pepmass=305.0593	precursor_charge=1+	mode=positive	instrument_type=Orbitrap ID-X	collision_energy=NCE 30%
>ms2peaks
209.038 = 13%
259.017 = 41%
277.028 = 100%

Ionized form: [M+H]+. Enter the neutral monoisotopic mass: 304.0518. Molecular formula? C14H12N2O4S. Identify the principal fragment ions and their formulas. 277.028 C12H9N2O4S+, 259.017 C12H7N2O3S+. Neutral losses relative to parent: C2H4 (ethylene) to 277.028, C2H6O (ethanol) to 259.017. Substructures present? ester; methoxy; benzene ring; thiazole; pyrimidine. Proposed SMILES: CCOC(=O)c1cnc2sc3cc(OC)ccc3n2c1=O.
